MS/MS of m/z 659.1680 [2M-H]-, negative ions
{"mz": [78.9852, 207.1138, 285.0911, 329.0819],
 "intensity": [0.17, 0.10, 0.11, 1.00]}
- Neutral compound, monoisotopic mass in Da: 330.0886
- Formula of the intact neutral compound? C13H18N2O6S
- Identify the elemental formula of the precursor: C26H35N4O12S2-
- Structure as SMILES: CS(=O)(=O)N1CCCCC1C(=O)NCc1ccc(C(=O)O)o1
- Identified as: 5-{[(1-methanesulfonylpiperidin-2-yl)formamido]methyl}furan-2-carboxylic acid
- Instrument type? Bruker timsTOF Pro 2
- Collision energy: stepped 20/40/60 eV
- Collision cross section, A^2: 242.0
